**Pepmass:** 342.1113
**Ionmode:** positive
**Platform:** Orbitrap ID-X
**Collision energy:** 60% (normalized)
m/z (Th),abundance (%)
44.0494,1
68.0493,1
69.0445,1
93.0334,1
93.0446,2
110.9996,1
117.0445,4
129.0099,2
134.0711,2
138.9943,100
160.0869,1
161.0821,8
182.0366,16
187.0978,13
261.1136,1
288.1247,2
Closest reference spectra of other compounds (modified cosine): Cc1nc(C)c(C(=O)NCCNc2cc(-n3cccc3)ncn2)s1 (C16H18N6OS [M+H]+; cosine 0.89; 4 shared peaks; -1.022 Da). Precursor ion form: [M+H]+. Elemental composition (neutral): C17H16ClN5O. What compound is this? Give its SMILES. O=C(NCCNc1cc(-n2cccc2)ncn1)c1ccccc1Cl.
